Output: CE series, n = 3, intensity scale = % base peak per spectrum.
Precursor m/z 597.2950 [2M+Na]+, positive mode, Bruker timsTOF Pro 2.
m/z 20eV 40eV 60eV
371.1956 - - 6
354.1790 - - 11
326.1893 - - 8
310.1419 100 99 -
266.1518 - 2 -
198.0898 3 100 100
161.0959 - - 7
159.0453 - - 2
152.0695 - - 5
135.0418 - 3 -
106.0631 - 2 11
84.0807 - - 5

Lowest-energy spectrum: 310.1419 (C17H21NNaO3+) on top. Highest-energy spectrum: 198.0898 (C11H13NNaO+) on top.
Question: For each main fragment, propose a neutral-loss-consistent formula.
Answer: 310.1419 C17H21NNaO3+; 198.0898 C11H13NNaO+; 106.0631 C5H9NNa+
Question: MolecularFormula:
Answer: C17H21NO3
Question: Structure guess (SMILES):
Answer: C1CC1C(C)(NC(=O)C1CC1c1ccccc1C)C(=O)O
